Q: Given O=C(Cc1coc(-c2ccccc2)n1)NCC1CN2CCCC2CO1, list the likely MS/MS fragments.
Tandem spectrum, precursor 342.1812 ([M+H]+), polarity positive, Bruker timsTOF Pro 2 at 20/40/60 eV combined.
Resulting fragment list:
mass/charge: 77.039,84.081,96.081,98.097,103.054,105.034,112.112,114.092,130.065,138.091,140.107,157.134,158.060,183.113,186.055,188.070,191.061,342.182
rel_int: 4,4,6,3,27,8,5,7,6,3,41,13,4,2,39,5,9,100
annotation: C6H5+,C5H10N+,C6H10N+,C6H12N+,-,-,C7H14N+,C6H12NO+,C9H8N+,C8H12NO+,C8H14NO+,C8H17N2O+,C10H8NO+,C9H15N2O2+,C11H8NO2+,C11H10NO2+,-,C19H24N3O3+
